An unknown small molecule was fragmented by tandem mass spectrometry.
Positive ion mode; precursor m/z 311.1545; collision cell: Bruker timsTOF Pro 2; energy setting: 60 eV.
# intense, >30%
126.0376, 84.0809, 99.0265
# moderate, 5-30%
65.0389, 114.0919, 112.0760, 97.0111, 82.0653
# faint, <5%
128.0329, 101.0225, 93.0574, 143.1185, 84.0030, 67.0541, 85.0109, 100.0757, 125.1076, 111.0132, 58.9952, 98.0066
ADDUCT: [M+H]+
FRAGMENTS: 126.0376 C6H8NS+, 114.0919 C6H12NO+, 112.0760 C6H10NO+, 97.0111 C5H5S+, 93.0574 C6H7N+, 84.0809 C5H10N+, 82.0653 C5H8N+, 65.0389 C5H5+
DIAGNOSTIC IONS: 84.0809 = tetrahydropyridinium (piperidine type)
FORMULA: C14H22N4O2S
RDBE: 6
NAME: N1-[(5-ethyl-1,3-thiazol-2-yl)methyl]-N3-methylpiperidine-1,3-dicarboxamide
SMILES: CCc1cnc(CNC(=O)N2CCCC(C(=O)NC)C2)s1
